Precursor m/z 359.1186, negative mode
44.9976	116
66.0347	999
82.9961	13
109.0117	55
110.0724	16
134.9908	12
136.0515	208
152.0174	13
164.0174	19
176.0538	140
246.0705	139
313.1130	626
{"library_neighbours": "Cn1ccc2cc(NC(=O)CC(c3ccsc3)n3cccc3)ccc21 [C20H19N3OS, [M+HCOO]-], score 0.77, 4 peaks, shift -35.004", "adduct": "[M+HCOO]-", "neutral_mass": "314.1201", "formula": "C16H18N4OS", "name": "EiM08-39301", "smiles": "Cc1n[nH]c(C)c1NC(=O)CC(c1ccsc1)n1cccc1", "instrument": "Orbitrap ID-X, MSn scans merged into one pseudo-MS2", "collision_energy": "NCE 15/20/40/60 merged"}
